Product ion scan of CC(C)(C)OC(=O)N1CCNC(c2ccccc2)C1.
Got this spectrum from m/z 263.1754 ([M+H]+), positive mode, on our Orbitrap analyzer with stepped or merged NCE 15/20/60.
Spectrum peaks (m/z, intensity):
44.049 <21.1> | 57.070 <22.4> | 88.039 <2.1> | 91.054 <5.0> | 103.054 <5.3> | 105.070 <11.8> | 117.057 <2.1> | 117.070 <6.5> | 118.065 <3.2> | 120.081 <44.0> | 128.062 <3.2> | 129.070 <9.1> | 131.073 <2.3> | 144.081 <2.6> | 146.096 <7.9> | 163.123 <90.7> | 190.086 <7.6> | 207.113 <100.0>
